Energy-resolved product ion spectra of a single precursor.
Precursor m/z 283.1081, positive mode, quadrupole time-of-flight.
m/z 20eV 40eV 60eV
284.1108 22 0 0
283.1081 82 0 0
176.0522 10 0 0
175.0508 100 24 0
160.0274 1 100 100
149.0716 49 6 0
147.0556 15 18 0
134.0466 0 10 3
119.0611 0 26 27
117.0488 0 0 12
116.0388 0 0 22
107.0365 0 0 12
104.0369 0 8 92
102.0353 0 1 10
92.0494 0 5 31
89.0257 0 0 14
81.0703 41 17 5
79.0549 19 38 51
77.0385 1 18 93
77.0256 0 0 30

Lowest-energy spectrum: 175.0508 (C9H7N2O2+) on top. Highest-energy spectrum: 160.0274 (C8H4N2O2+) on top.
Precursor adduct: [M+H-H2O]+. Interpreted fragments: 175.0508 C9H7N2O2+; 160.0274 C8H4N2O2+; 149.0716 C8H9N2O+; 147.0556 C8H7N2O+; 119.0611 C7H7N2+; 107.0365 C6H5NO+; 104.0369 C6H4N2+; 92.0494 C6H6N+. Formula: C16H16N2O4. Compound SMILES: COc1ccc(C#N)cc1NC(=O)C1CC=CCC1C(=O)O.
